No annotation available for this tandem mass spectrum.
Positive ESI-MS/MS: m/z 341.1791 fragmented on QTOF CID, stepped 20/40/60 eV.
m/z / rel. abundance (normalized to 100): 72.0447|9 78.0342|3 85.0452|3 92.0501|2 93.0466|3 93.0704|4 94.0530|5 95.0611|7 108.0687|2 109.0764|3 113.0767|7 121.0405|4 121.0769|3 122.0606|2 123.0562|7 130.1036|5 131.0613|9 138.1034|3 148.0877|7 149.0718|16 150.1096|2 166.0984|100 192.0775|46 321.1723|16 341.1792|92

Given [M+H]+, one obtains M = 341.1791 - 1.0073 = 340.1718 Da.
Within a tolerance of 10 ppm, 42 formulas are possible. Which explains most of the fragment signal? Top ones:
C9H22F2N10S +0.2 ppm, 90%
C11H20N10O3 -0.5 ppm, 88%
C16H22F2N4O2 +2.2 ppm, 100%
C11H23ClF2N8 +4.7 ppm, 91%
On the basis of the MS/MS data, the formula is C16H22F2N4O2 (+2.2 ppm; 7 rings and double bonds).
MS2 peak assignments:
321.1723 C16H22FN4O2+, loss of hydrogen fluoride (FH)
192.0775 C9H10N3O2+, loss of C7H13F2N
130.1036 C7H13FN+, loss of C9H10FN3O2
113.0767 C7H10F+, loss of C9H13FN4O2
94.0530 C5H6N2+, loss of C11H17F2N2O2
93.0704 C7H9+, loss of C9H14F2N4O2
72.0447 C3H6NO+, loss of C13H17F2N3O
The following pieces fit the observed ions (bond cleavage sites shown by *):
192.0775 *C(=O)Nc1cc(C(=O)N(C)C)ccn1
94.0530 *Nc1cc(*)ccn1
72.0447 *C(=O)N(C)C
Correct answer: CN(C)C(=O)c1ccnc(NC(=O)NCCC2CCC(F)(F)C2)c1 with formula C16H22F2N4O2
